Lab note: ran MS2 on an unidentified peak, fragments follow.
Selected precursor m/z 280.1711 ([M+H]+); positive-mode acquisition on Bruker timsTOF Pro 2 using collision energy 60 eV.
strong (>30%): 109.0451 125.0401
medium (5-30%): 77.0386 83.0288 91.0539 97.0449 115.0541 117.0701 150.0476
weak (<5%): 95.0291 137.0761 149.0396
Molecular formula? C16H22FNO2. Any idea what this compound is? 2-{[(8-fluoro-2,3,4,5-tetrahydro-1-benzoxepin-5-yl)amino]methyl}cyclopentan-1-ol. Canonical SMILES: OC1CCCC1CNC1CCCOc2cc(F)ccc21.
